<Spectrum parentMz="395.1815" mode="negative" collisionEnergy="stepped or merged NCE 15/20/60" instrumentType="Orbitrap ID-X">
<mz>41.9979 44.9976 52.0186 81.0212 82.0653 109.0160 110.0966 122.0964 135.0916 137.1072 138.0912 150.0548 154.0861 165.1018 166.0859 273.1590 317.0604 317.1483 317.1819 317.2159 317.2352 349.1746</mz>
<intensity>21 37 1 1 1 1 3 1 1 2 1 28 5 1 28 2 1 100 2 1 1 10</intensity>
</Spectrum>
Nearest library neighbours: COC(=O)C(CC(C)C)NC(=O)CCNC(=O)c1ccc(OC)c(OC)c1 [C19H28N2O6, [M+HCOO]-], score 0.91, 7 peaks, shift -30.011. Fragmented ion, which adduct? [M+HCOO]-. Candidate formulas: C13H27ClN6O3 (-0.1 ppm), C18H26N2O5 (-2.5 ppm), C18H29ClF2O2 (+2.5 ppm), C19H30N2S2 (-5.0 ppm); 19 CHNOPSFCl formulas within 5 ppm. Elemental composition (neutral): C18H26N2O5. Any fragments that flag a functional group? 41.9979 = cyanate. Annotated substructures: ester, amide, methoxy, benzene ring. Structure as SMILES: COC(=O)C(CC(C)C)NC(=O)CCNC(=O)c1cccc(OC)c1.
